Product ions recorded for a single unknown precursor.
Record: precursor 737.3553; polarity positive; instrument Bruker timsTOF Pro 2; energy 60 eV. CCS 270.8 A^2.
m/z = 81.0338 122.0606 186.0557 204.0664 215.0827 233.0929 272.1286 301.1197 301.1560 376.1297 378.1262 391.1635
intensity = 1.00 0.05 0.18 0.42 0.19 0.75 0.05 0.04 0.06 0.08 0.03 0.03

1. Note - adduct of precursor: [2M+H]+
2. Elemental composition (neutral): C21H24N2O4
3. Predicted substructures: amide; lactam; benzene ring; furan
4. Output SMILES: O=C(Nc1ccccc1OC1CCCC1)C1CC(=O)N(Cc2ccco2)C1
